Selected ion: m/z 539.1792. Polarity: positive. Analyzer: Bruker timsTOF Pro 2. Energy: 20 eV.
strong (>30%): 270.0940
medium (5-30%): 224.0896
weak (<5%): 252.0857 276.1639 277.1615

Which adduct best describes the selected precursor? [2M+H]+. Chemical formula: C13H13F2NO3. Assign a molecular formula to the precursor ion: C26H27F4N2O6+. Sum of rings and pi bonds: 7.
